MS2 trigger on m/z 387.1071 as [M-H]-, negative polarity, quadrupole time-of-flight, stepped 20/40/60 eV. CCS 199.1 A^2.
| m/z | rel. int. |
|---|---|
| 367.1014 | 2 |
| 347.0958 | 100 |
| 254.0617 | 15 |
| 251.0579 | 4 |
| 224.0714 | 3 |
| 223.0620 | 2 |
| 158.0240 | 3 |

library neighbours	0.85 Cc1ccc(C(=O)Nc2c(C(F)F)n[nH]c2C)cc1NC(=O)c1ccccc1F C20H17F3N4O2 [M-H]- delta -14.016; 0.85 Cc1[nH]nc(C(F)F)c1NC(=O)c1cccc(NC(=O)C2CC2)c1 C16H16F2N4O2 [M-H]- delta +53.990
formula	C19H15F3N4O2
precursor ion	C19H14F3N4O2-
smiles	C(=O)(Nc1c(C(F)F)n[nH]c1C)c1cccc(NC(=O)c2ccc(F)cc2)c1
